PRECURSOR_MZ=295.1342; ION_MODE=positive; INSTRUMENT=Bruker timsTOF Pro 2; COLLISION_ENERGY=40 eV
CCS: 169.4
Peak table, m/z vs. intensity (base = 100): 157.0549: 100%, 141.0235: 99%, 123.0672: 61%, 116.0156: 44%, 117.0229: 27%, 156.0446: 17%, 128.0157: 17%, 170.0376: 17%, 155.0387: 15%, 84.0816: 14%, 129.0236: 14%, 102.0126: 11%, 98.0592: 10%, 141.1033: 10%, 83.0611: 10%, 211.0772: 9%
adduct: [M+H]+
formula: C12H18N6OS
fragments: 157.0549 C5H9N4S+; 155.0387 C5H7N4S+; 141.1033 C7H13N2O+; 141.0235 C4H5N4S+; 129.0236 C3H5N4S+; 128.0157 C5H6NOS+; 123.0672 C5H7N4+; 117.0229 C2H5N4S+
smiles: C1(n2c(N)nnc2SCc2noc(CCCC)n2)CC1
